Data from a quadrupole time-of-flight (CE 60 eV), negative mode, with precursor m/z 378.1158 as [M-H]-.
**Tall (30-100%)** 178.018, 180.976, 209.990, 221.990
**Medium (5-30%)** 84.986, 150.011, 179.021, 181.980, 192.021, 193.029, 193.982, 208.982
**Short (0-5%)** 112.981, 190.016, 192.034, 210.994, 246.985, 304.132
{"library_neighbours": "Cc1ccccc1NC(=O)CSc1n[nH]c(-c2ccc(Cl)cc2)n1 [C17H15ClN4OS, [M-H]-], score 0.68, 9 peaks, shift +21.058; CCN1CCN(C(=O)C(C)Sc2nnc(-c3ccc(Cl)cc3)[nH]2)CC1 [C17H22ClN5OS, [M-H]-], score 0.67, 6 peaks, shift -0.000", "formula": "C17H22ClN5OS", "smiles": "CCN1CCC(NC(=O)CSc2nnc(-c3ccc(Cl)cc3)[nH]2)CC1", "name": "2-{[5-(4-chlorophenyl)-4H-1,2,4-triazol-3-yl]sulfanyl}-N-(1-ethylpiperidin-4-yl)acetamide"}
